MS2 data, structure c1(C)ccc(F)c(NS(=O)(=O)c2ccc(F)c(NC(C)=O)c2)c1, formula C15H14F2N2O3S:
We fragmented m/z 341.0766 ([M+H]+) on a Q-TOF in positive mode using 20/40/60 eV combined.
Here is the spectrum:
# FAINT (≤ 5 %)
110.040 [C6H5FN+]; 141.058; 216.013 [C8H7FNO3S+]; 152.051 [C8H7FNO+]
# MODERATE (5–30 %)
140.051 [C7H7FNO+]
# INTENSE (> 30 %)
125.064; 124.056 [C7H7FN+]
Ion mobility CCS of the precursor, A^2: 164.0
